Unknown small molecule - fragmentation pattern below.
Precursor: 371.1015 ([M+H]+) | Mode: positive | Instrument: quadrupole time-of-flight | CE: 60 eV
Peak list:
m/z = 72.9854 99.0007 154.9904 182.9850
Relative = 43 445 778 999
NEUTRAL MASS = 370.0932
PRECURSOR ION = C16H20ClN2O6+
FRAGMENTS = 182.9850 C8H4ClO3+, 154.9904 C7H4ClO2+, 99.0007 C5H4Cl+
FORMULA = C16H19ClN2O6
RDBE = 8
GROUPS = carboxylic acid; amide; tertiary amine; benzene ring; morpholine; aryl chloride
SMILES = CN(CC(=O)O)CC1CN(C(=O)c2cc(Cl)c3c(c2)OCO3)CCO1
NAME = 2-({[4-(7-chloro-1,3-dioxaindane-5-carbonyl)morpholin-2-yl]methyl}(methyl)amino)acetic acid
